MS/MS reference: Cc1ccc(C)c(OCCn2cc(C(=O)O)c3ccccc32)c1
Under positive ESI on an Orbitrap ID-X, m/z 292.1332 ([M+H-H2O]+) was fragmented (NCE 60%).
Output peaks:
dominant (30-100%): [143.0364 [C9H5NO+]]
intermediate (5-30%): [105.0695 [C8H9+] / 115.0414 [C8H5N+]]
minor (0-5%): [79.0539 [C6H7+] / 133.0521 [C8H7NO+]]
